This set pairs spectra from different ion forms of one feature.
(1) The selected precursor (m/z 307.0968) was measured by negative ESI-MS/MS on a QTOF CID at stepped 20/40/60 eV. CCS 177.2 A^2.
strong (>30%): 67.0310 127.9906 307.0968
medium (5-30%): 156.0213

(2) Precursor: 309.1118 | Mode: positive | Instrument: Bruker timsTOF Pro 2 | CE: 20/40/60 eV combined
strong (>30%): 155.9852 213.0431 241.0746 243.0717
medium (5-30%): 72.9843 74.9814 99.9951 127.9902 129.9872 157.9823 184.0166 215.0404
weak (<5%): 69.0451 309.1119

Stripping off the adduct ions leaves 308.1041 from 307.0968 as [M-H]-, 308.1045 from 309.1118 as [M+H]+.
- Elemental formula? C14H17ClN4O2
- Which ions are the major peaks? from the [M+H]+ precursor, 241.0746 C11H14ClN2O2+, 213.0431 C9H10ClN2O2+, 184.0166 C8H7ClNO2+, 155.9852 C6H3ClNO2+, 127.9902 C5H3ClNO+
- Predicted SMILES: c1nccn1CC(C)NC(=O)c1cnc(OCC)c(Cl)c1
